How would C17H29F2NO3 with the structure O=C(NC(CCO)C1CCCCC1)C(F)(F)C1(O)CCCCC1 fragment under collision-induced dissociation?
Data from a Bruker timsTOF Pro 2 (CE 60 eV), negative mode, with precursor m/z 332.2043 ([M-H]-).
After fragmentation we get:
94.011 100
94.995 3
95.050 3
108.081 2
109.066 6
111.081 5
124.112 4
137.095 5
138.092 26
188.088 3
234.131 4
CCS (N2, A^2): 179.0
